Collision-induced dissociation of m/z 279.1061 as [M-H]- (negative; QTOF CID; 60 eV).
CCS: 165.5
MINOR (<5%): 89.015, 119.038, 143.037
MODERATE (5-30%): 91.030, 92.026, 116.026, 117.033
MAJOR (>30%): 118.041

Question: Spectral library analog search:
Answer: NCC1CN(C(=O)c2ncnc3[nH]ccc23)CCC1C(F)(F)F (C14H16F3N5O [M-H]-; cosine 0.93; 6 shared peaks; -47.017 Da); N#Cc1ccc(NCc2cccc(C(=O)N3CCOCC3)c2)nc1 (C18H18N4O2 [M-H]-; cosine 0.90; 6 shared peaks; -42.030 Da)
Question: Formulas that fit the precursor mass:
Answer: C13H14F2N4O (-0.7 ppm), C15H17FO4 (+8.2 ppm), C11H20O8 (-8.7 ppm), C12H22Cl2N2O (+8.8 ppm), C14H23Cl2F (-9.7 ppm); 24 CHNOPSFCl formulas within 10 ppm
Question: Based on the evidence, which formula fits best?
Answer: C13H14F2N4O
Question: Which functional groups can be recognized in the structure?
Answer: amide; pyrimidine
Question: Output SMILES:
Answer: CC1(C)C(CNC(=O)c2ncnc3[nH]ccc23)C1(F)F
